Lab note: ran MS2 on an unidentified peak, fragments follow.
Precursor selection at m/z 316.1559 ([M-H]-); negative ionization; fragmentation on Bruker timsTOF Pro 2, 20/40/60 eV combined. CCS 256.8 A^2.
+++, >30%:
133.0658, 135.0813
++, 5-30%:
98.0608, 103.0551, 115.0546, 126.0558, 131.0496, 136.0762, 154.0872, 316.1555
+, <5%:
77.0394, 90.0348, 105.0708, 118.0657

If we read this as [M-H]-, the neutral should be 316.1559 + 1.0073 = 317.1632 Da.
Taking C18H23NO4 from the 27 candidates at 10 ppm (+1.5 ppm error, RDBE 8).
Diagnostic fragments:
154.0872 C8H12NO2-, loss of C10H10O2
136.0762 C8H10NO-, loss of C10H12O3
135.0813 C9H11O-, loss of C9H11NO3
133.0658 C9H9O-, loss of C9H13NO3
126.0558 C6H8NO2-, loss of C12H14O2
115.0546 C9H7-, loss of C9H15NO4
103.0551 C8H7-, loss of C10H15NO4
98.0608 C5H8NO-, loss of C13H14O3
77.0394 C6H5-, loss of C12H17NO4
Product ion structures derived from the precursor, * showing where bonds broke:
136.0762 *C1CCN(C(=O)C2(*)CC2)C1
135.0813 *OCCCc1ccccc1
133.0658 *OCCCc1ccccc1
126.0558 *COC1CCN(C(*)=O)C1
Compound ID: 1-[3-(3-phenylpropoxy)pyrrolidine-1-carbonyl]cyclopropane-1-carboxylic acid; molecular formula C18H23NO4; SMILES O=C(O)C1(C(=O)N2CCC(OCCCc3ccccc3)C2)CC1
Positional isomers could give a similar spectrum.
